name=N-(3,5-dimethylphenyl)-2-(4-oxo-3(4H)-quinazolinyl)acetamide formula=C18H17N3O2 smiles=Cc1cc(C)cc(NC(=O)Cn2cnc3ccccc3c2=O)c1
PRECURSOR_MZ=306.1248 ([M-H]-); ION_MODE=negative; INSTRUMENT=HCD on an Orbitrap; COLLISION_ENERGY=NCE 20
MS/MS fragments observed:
m/e	Abund
145.0399	18
159.0555	84
177.0660	9
306.1236	100
